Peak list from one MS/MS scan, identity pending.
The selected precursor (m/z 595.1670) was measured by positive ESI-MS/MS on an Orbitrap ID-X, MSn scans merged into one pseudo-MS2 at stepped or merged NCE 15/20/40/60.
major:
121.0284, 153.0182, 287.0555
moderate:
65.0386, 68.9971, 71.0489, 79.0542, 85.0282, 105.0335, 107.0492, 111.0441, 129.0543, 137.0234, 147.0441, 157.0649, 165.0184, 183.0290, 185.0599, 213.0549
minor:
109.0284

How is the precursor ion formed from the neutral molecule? [M+H]+
Which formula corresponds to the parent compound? C27H30O15
What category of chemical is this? Flavonoid glycosides
Connectivity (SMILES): C(OC1OC(C)C(O)C(O)C1O)C1OC(Oc2c(-c3ccc(O)cc3)oc3cc(O)cc(O)c3c2=O)C(O)C(O)C1O
Identity: Nicotiflorin
